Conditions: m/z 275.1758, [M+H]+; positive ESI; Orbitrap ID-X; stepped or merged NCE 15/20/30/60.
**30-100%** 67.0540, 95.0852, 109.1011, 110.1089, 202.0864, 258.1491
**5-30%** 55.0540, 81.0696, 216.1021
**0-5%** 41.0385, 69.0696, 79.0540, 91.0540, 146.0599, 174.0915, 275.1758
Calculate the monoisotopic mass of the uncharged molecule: 274.1681. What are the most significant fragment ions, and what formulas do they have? 258.1491 C16H20NO2+, 109.1011 C8H13+, 95.0852 C7H11+. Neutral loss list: H3N (ammonia) to 258.1491. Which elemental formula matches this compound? C16H22N2O2. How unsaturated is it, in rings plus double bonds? 7. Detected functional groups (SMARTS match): methoxy, primary amine, nitrile, benzene ring. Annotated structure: COc1cc(OC2C(C)(C)C(N)C2(C)C)ccc1C#N.
